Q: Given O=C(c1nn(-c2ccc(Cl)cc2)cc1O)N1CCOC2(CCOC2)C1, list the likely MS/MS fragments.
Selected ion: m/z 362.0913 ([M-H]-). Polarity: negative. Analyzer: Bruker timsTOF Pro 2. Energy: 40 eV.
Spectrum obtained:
111.001 100 C6H4Cl-
116.050 3 C8H6N-
138.011 22
150.012 11
150.997 5
166.008 75
181.013 3
193.015 5
